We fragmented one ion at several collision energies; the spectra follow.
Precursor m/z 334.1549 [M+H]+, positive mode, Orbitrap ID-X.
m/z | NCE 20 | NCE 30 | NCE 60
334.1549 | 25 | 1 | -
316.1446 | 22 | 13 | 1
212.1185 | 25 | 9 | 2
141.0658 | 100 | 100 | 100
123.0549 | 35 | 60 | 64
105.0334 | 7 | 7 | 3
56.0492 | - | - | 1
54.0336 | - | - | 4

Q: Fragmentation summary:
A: 316.1446 C20H18N3O+; 212.1185 C13H14N3+; 123.0549 C6H7N2O+
Q: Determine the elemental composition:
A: C20H19N3O2
Q: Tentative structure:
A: O=C(Nc1ccc(C)cc1C(=O)c1ccccc1)c1cc(C)n(C)n1
